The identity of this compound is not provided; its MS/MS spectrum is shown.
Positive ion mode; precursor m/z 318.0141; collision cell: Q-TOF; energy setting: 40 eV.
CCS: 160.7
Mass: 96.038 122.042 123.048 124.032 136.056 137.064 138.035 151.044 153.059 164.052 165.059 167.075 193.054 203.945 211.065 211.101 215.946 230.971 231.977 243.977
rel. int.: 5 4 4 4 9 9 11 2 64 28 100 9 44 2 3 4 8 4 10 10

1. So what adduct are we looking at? [M+H]+
2. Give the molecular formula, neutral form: C12H13BrFNO3
3. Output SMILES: CCOCC(=O)N1CCOc2cc(F)c(Br)cc21
